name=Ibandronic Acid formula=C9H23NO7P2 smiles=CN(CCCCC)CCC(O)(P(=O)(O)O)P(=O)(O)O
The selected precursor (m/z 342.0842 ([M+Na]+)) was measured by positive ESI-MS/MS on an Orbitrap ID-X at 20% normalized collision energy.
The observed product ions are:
peak_mz=114.128 ab=750 ion=C7H16N+
peak_mz=244.108 ab=120 ion=C9H20NNaO3P+
peak_mz=260.103 ab=999 ion=C9H20NNaO4P+
peak_mz=342.084 ab=153 ion=C9H23NNaO7P2+
